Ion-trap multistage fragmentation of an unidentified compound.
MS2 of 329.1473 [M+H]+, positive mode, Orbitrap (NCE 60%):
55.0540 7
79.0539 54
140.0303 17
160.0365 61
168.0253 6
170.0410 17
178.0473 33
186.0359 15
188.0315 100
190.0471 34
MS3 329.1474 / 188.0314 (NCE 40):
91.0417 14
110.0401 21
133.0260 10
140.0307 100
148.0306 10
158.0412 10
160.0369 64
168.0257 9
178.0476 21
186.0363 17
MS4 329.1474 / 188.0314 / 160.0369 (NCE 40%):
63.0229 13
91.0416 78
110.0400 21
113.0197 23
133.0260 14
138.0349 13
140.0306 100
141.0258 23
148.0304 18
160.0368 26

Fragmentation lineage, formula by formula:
C16H20F3N2O2+, minus C8H15NO gives C8H5F3NO+, minus CO gives C7H5F3N+
{"formula": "C16H19F3N2O2", "smiles": "Cc1nc(C(F)(F)F)ccc1C(=O)N1CCC(O)C12CCCC2"}
